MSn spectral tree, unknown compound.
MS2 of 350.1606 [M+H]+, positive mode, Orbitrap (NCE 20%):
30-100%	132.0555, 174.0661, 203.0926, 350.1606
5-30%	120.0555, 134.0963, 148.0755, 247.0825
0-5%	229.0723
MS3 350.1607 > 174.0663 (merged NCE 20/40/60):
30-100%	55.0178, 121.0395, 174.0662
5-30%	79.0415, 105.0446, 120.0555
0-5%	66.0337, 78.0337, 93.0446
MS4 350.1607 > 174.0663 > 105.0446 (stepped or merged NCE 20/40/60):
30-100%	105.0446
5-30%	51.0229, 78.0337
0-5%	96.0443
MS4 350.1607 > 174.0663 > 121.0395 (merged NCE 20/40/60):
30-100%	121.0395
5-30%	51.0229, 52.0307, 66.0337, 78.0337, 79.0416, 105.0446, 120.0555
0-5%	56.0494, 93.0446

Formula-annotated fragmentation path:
C19H20N5O2+ -(C10H12N2O)-> C9H8N3O+ -(C3H3N)-> C6H5N2O+
Q: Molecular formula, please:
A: C19H19N5O2
Q: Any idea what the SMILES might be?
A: Cc1ccc(NC(=O)N2CC(c3nc(-c4cccnc4)no3)C2)cc1C
